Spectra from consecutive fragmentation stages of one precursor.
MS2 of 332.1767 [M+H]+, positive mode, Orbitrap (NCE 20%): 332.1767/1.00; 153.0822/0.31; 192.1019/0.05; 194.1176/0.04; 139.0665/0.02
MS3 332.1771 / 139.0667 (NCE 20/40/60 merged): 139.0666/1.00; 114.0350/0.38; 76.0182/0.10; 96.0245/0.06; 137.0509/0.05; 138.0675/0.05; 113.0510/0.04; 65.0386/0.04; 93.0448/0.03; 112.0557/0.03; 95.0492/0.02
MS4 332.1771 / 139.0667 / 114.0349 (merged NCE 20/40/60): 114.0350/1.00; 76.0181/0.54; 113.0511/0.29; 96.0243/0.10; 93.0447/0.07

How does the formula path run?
C18H23FN3O2+, minus C11H15NO2 gives C7H8FN2+
Formula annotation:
C18H22FN3O2
SMILES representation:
COc1cc(OC)cc(N2CCCN(c3cccc(F)n3)CC2)c1
